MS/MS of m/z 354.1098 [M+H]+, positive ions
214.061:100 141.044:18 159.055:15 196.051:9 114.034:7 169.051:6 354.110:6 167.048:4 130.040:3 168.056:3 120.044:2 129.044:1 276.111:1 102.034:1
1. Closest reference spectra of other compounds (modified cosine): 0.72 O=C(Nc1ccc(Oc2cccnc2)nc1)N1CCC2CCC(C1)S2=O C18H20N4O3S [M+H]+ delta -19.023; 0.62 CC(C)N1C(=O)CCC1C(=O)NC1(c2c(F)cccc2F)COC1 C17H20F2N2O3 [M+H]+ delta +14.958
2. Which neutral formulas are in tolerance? C19H11N7O (0.0 ppm), C15H16FN3O6 (+0.6 ppm), C9H17F2N9S2 (+2.5 ppm), C10H17ClFN7O4 (+3.0 ppm), C14H11F4N7 (+3.7 ppm); 45 CHNOPSFCl formulas within 5 ppm
3. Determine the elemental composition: C19H11N7O
4. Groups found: nitrile, benzene ring, pyrazole
5. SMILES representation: c1(-n2ccc(-c3nc(-c4n[nH]c5ccccc45)no3)n2)cccc(C#N)c1
6. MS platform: Orbitrap ID-X
7. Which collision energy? NCE 15/20/60 merged
